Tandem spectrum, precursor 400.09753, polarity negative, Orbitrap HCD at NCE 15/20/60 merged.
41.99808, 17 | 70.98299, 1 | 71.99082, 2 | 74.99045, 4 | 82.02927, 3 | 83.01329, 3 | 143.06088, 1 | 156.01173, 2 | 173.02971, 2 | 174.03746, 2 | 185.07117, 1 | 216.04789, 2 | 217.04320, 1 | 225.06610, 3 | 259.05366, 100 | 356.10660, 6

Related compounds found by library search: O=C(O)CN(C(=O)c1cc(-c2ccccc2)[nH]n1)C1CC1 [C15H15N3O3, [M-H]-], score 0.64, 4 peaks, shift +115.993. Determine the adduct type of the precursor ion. [M-H]-. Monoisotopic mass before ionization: 401.1045. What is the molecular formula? C19H19N3O5S. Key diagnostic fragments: 41.99808 = cyanate. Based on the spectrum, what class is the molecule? Carboxylic acids and derivatives / Amino acids, peptides, and analogues. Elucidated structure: Cc1onc(-c2ccccc2)c1C(=O)NC1C(=O)N2C1SC(C)(C)C2C(=O)O. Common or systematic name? oxacillin.
